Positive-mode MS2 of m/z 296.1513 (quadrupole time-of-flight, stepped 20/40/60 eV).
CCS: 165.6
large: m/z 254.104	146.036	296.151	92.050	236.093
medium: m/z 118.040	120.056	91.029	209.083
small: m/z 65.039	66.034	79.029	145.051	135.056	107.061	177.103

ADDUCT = [M+H]+
NEUTRAL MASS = 295.1433
PRECURSOR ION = C16H18N5O+
FRAGMENTS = 254.104 C13H12N5O+, 236.093 C13H10N5+, 146.036 C7H4N3O+, 120.056 C6H6N3+, 118.040 C6H4N3+, 92.050 C6H6N+, 66.034 C4H4N+
NEUTRAL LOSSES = C3H6 (propene) to 254.104
FORMULA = C16H17N5O
RDBE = 11
GROUPS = amide; pyridine; imidazole; pyrimidine
SMILES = c1cccnc1CN(C(=O)c1cn2cccnc2n1)C(C)C
NAME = N-(propan-2-yl)-N-[(pyridin-2-yl)methyl]imidazo[1,2-a]pyrimidine-2-carboxamide
